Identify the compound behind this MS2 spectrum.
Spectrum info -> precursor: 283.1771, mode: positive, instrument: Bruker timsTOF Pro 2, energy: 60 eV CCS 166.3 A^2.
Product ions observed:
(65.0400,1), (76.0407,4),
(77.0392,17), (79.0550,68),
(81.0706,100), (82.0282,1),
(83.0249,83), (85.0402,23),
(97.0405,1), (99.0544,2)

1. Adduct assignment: [M+H]+
2. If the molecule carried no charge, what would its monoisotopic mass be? 282.1692
3. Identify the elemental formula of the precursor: C13H23N4O3+
4. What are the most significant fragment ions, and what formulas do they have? 83.0249 C3H3N2O+, 81.0706 C6H9+, 79.0550 C6H7+
5. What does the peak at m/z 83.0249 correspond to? C3H3N2O+
6. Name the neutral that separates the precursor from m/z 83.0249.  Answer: C10H20N2O2
7. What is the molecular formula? C13H22N4O3
8. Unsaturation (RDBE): 5
9. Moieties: methoxy, urea
10. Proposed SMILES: COC1CCCC(NC(=O)N(C)Cc2nc(C)no2)C1
11. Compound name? 1-(3-methoxycyclohexyl)-3-methyl-3-[(3-methyl-1,2,4-oxadiazol-5-yl)methyl]urea
